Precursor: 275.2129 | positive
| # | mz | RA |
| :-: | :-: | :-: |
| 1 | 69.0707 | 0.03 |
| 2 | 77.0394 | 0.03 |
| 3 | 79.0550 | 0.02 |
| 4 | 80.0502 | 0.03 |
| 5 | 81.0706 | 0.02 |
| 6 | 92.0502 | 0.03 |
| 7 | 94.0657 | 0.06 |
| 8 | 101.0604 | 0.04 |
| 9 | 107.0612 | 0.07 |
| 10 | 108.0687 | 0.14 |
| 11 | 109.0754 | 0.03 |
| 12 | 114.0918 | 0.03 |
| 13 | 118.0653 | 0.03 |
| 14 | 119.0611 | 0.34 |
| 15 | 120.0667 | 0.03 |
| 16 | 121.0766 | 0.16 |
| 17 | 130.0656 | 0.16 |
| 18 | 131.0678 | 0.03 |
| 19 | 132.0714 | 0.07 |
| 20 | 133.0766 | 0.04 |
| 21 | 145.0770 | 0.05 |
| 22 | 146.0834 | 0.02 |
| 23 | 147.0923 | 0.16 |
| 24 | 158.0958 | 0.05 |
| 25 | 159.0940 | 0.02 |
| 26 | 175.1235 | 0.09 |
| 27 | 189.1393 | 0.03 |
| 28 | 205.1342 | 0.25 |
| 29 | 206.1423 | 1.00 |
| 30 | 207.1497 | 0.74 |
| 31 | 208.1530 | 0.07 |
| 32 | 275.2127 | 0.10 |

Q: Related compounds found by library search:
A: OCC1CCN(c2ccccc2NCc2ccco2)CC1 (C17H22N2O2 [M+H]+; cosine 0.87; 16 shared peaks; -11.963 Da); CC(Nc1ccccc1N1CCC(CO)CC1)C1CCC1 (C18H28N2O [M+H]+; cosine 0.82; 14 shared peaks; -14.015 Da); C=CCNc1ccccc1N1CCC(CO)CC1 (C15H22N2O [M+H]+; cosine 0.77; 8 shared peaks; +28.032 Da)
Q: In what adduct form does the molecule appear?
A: [M+H]+
Q: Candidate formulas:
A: C15H31O2P (-2.0 ppm), C17H26N2O (+4.0 ppm), C14H30N2OS (-8.2 ppm); 6 CHNOPSFCl formulas within 10 ppm
Q: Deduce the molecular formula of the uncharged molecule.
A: C17H26N2O
Q: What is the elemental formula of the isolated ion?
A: C17H27N2O+
Q: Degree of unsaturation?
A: 6
Q: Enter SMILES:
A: CC(C)=CCNc1ccccc1N1CCC(CO)CC1
Q: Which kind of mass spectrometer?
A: Bruker timsTOF Pro 2
Q: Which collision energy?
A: stepped 20/40/60 eV
Q: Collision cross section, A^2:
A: 165.3
